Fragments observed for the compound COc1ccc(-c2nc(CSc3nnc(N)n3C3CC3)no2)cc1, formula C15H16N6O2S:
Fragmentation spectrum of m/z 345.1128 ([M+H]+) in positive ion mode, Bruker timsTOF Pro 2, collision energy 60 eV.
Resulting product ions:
[
77.0386 [0.66] "C6H5+"
91.0417 [0.09]
92.0258 [0.28] "C4H2N3+"
99.0013 [0.08] "C3H3N2S+"
107.0495 [0.33] "C7H7O+"
116.0153 [0.12]
119.0369 [0.12]
123.0668 [0.15] "C5H7N4+"
134.0605 [0.51]
135.0447 [1.00]
141.0235 [0.22] "C4H5N4S+"
159.0677 [0.10]
]
Collision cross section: 181.9
